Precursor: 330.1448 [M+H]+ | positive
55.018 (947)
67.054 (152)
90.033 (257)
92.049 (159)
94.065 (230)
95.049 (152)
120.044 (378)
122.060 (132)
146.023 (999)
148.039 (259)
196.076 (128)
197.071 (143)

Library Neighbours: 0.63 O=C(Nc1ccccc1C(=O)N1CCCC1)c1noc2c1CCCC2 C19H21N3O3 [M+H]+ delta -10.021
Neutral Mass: 329.1376
Formula: C17H19N3O4
Smiles: CON(C)C(=O)c1ccccc1NC(=O)c1noc2c1CCCC2
Instrument: Orbitrap ID-X
Collision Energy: 60% (normalized)
